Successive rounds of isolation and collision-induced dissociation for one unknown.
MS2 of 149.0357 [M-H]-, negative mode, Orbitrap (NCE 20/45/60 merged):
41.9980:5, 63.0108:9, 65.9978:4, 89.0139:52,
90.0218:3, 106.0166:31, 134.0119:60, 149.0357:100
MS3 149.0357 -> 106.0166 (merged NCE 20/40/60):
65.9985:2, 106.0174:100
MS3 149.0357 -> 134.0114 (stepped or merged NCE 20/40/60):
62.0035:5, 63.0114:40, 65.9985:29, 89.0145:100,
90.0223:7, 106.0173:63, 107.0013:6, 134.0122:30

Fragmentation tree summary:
C7H5N2O2- -(C2H3O)-> C5H2N2O-
C7H5N2O2- -(CH3)-> C6H2N2O2-
formula	C7H6N2O2
class	Pyridines and derivatives
np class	Alkaloids; Nicotinic acid alkaloids
smiles	COc1cc[nH]c(=O)c1C#N
name	3-Pyridinecarbonitrile, 1,2-dihydro-4-methoxy-2-oxo-
reported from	Ricinus communis
